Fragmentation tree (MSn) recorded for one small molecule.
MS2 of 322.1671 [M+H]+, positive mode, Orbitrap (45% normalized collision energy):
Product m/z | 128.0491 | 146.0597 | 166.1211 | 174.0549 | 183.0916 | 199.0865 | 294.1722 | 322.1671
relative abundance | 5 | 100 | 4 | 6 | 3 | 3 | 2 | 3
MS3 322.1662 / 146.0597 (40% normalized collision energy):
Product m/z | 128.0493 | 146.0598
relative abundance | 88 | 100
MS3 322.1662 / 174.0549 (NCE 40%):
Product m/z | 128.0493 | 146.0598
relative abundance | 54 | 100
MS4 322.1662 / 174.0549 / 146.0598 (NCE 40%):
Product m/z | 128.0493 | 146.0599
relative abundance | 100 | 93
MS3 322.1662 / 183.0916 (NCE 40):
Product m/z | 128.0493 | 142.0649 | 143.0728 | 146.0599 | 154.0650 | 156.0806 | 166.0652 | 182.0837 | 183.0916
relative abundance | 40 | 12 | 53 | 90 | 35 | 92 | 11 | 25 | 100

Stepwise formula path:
C18H20N5O+, minus C6H9N3O gives C12H11N2+
Formula: C18H19N5O
Name: 2-[3-(PROPAN-2-YL)-5H,6H,7H,8H-[1,2,4]TRIAZOLO[4,3-A]PYRAZINE-7-CARBONYL]QUINOLINE
Smiles: CC(C)c1nnc2n1CCN(C(=O)c1ccc3ccccc3n1)C2
